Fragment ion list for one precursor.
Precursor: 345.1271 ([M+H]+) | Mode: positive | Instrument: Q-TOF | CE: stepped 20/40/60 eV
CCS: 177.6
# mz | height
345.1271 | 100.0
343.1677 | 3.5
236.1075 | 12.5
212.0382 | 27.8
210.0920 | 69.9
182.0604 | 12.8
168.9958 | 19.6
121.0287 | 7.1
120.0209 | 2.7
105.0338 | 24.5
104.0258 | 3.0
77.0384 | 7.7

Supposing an [M+H]+ ion, M works out to 345.1271 - 1.0073 = 344.1198 Da.
Formula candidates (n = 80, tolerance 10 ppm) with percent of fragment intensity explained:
C8H16ClF3N10 -0.5 ppm, 91%
C18H20N2O3S +1.0 ppm, 98%
C16H25O4PS -3.8 ppm, 84%
Scoring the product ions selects C18H20N2O3S (mass error +1.0 ppm, RDBE 10).
How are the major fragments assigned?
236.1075 C16H14NO+, loss of C2H7NO2S
212.0382 C9H10NO3S+, loss of C9H11N
210.0920 C14H12NO+, loss of C4H9NO2S
168.9958 C7H5O3S+, loss of C11H16N2
105.0338 C7H5O+, loss of C11H16N2O2S; benzoyl
77.0384 C6H5+, loss of C12H16N2O3S; phenyl
Assign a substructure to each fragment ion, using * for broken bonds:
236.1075 *c1cccc(C(=O)N2CCCc3ccccc32)c1
212.0382 *C(=O)c1cccc(S(=O)(=O)N(C)C)c1
168.9958 *C(=O)c1cccc(S(*)(=O)=O)c1
105.0338 *C(=O)c1cccc(*)c1
Confirmed: CN(C)S(=O)(=O)c1cccc(C(=O)N2CCCc3ccccc32)c1 (C18H20N2O3S).
